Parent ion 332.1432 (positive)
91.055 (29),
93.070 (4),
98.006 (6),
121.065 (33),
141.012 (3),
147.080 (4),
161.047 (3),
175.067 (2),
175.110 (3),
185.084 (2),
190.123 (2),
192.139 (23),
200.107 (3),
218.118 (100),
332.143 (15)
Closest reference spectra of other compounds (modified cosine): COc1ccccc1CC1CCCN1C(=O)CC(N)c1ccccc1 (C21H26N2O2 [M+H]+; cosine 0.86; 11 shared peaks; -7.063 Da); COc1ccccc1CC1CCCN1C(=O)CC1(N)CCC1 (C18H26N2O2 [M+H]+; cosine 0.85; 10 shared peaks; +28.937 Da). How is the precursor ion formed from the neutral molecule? [M+H]+. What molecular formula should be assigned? C17H21N3O2S. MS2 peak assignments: 218.118 C13H16NO2+; 200.107 C13H14NO+; 192.139 C12H18NO+; 147.080 C10H11O+; 121.065 C8H9O+; 98.006 C4H4NS+; 93.070 C7H9+; 91.055 C7H7+. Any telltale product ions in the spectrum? 91.055 = benzyl/tropylium. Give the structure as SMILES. COc1ccccc1CC1CCCN1C(=O)NCc1cscn1. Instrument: Bruker timsTOF Pro 2. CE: stepped 20/40/60 eV. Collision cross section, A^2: 172.8.
